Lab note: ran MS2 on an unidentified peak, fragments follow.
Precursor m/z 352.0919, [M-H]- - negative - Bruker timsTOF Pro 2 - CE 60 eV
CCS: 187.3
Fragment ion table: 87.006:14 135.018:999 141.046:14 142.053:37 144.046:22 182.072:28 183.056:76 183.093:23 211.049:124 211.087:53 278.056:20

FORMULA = C16H14F3N3O3
SMILES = c1cn(-c2ccc(C(=O)N3CCCC3C(=O)O)cc2)nc1C(F)(F)F
